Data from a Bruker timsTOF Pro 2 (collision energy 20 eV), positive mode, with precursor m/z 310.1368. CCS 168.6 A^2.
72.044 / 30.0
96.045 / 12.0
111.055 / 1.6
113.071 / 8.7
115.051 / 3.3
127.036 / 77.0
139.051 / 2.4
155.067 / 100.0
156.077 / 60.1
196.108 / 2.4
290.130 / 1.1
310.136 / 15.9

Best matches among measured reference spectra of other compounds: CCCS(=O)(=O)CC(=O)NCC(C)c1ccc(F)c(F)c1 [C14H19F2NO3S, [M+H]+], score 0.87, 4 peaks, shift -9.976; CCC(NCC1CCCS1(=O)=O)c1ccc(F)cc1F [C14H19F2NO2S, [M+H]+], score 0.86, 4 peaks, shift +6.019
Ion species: [M+H]+
Based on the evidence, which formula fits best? C15H17F2N3O2
Exercise: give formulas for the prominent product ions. 156.077 C6H10N3O2+; 155.067 C9H9F2+; 127.036 C7H5F2+
Canonical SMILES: CCC(NC(=O)NCc1cc(C)no1)c1ccc(F)cc1F
Name: 1-[1-(2,4-difluorophenyl)propyl]-3-[(3-methyl-1,2-oxazol-5-yl)methyl]urea
